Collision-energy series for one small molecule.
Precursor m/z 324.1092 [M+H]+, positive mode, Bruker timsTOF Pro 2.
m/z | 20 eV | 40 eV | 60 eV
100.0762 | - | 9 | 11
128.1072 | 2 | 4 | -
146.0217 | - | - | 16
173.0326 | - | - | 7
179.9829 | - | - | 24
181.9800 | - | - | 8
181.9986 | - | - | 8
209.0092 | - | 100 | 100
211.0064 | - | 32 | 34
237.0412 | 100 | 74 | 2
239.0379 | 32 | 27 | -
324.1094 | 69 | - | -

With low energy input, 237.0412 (C9H9ClF3N2+) is the prominent product ion; with high energy input, 209.0092 (C7H5ClF3N2+) is.
1. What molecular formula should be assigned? C13H17ClF3N3O
2. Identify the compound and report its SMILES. FC(F)(F)c1cnc(NCCCN2CCOCC2)c(Cl)c1
